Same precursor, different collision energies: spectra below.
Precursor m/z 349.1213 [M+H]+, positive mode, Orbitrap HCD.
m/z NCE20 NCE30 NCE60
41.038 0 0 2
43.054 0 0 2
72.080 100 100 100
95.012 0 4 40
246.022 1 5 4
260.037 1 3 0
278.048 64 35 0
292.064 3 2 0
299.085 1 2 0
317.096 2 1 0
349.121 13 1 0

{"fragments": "278.048 C13H12NO4S+, 95.012 C5H3O2+, 72.080 C4H10N+", "formula": "C17H20N2O4S", "smiles": "COC(=O)c1c(NC(=O)c2ccco2)sc2c1CCN(C(C)C)C2"}
